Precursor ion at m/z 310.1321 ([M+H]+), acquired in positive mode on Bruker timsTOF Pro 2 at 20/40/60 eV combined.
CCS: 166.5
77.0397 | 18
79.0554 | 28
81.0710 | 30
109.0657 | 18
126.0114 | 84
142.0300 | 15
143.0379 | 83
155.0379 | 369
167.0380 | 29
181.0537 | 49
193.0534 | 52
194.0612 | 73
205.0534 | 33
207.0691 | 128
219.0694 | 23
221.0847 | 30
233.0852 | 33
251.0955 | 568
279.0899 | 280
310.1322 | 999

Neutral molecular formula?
C15H20ClN3O2
Identify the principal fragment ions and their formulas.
279.0899 C14H16ClN2O2+, 251.0955 C13H16ClN2O+, 207.0691 C11H12ClN2+, 155.0379 C7H8ClN2+, 126.0114 C6H5ClN+
Structure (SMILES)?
CNC(=O)C12CCOCC1CN(c1nccc(C)c1Cl)C2
